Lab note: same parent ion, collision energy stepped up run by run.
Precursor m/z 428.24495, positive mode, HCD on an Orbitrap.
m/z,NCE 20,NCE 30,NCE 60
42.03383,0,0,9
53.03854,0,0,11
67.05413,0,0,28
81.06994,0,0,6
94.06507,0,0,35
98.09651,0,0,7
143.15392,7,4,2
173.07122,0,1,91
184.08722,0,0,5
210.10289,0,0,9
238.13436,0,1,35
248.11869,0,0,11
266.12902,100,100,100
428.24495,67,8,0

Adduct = [M+H]+
Fragments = 266.12902 C16H16N3O+; 248.11869 C16H14N3+; 238.13436 C15H16N3+; 173.07122 C10H9N2O+; 94.06507 C6H8N+; 67.05413 C5H7+; 53.03854 C4H5+
Formula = C26H29N5O
Smiles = O=C(C1CCCN(c2ccc(-c3ccccc3)nn2)C1)N1CCN(c2ccccc2)CC1
